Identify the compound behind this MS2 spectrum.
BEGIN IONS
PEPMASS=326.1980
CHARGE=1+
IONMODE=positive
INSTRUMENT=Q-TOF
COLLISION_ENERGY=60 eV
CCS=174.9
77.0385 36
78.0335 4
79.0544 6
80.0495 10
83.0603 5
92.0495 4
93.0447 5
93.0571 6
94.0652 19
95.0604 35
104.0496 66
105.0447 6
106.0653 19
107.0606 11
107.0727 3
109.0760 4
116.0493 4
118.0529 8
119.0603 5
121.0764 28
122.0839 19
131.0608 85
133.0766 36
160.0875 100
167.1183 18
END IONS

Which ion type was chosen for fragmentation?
[M+H]+
Monoisotopic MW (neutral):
325.1903
Dominant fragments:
160.0875 C9H10N3+; 131.0608 C8H7N2+; 104.0496 C7H6N+
Loss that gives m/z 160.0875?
C9H14N2O
What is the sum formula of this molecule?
C18H23N5O
What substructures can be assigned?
aniline nitrogen; nitrile; pyridine; pyrazole
Compound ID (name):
4,6-dimethyl-2-({[(2R,3S)-2-(1-methyl-1H-pyrazol-5-yl)oxan-3-yl]methyl}amino)pyridine-3-carbonitrile
Can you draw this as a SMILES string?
Cc1cc(C)c(C#N)c(NCC2CCCOC2c2ccnn2C)n1
